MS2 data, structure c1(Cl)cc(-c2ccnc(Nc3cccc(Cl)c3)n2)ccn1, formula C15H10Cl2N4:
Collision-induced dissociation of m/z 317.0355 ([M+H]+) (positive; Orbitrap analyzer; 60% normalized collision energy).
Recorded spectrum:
127.018/0.12 [C6H6ClN+]  138.010/0.05  139.005/0.03  152.026/0.03  179.037/0.02  190.016/0.04 [C9H5ClN3+]  208.027/0.02  220.086/0.02  245.082/0.07 [C15H9N4+]  246.090/0.03 [C15H10N4+]  281.059/1.00 [C15H10ClN4+]  282.067/0.05 [C15H11ClN4+]  317.035/0.11 [C15H11Cl2N4+]
